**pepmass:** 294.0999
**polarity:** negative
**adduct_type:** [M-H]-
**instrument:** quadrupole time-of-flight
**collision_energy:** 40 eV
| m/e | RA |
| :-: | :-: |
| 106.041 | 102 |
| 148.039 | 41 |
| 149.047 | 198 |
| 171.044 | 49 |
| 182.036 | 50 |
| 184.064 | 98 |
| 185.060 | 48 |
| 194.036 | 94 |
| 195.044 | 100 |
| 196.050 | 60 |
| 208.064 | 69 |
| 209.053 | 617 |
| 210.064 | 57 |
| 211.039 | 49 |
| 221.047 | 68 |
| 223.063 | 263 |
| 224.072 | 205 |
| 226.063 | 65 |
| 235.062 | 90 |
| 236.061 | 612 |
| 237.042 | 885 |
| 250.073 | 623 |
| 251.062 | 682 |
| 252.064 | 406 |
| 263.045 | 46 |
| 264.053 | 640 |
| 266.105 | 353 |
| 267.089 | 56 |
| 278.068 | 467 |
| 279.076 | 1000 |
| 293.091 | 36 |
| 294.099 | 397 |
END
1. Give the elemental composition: C15H13N5O2
2. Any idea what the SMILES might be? c1cc2c(cc1Nc1ncnc3onc(C)c13)CC(=O)N2C
